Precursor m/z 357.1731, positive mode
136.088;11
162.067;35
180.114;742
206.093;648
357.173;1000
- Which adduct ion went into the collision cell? [M+H]+
- Elemental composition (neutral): C19H21FN4O2
- Formula, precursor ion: C19H22FN4O2+
- Peak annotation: 206.093 C10H12N3O2+
- Putative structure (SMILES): O=C(Nc1cccnc1N1CCOCC1)NC1CC1c1cccc(F)c1
- MS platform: Bruker timsTOF Pro 2
- Collision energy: 20 eV
- CCS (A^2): 179.1
